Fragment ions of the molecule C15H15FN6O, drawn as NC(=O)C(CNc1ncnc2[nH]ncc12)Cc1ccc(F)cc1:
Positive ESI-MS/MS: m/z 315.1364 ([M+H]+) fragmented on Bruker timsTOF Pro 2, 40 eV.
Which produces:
```
m=109.0452 i=35 C7H6F+
m=115.0546 i=50 C9H7+
m=133.0455 i=23 C9H6F+
m=135.0608 i=272 C9H8F+
m=148.0623 i=999 C6H6N5+
m=163.0560 i=24 C10H8FO+
```
